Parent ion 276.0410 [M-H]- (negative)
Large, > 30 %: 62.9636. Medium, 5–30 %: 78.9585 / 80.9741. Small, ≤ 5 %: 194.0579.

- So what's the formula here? C6H17NO7P2
- For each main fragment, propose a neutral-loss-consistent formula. 80.9741 H2O3P-, 78.9585 O3P-, 62.9636 O2P-
- Which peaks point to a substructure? 78.9585 = metaphosphate
- Can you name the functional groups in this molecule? alcohol; primary amine
- Tentative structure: NCCCCCC(O)(P(=O)(O)O)P(=O)(O)O
- Chemical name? Neridronic acid
- Instrument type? Orbitrap ID-X
- CE: NCE 60%
